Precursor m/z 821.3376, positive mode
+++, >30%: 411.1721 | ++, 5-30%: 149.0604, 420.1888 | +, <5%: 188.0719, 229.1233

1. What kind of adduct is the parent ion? [2M+H]+
2. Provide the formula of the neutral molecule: C23H23FN2O4
3. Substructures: amide, benzene ring, aryl fluoride
4. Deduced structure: NC(=O)c1ccc(F)c(C(=O)N2Cc3cc4c(cc3C3(CCCC3)C2)OCCO4)c1
5. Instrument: Bruker timsTOF Pro 2
6. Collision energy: 20/40/60 eV combined
7. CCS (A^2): 283.4
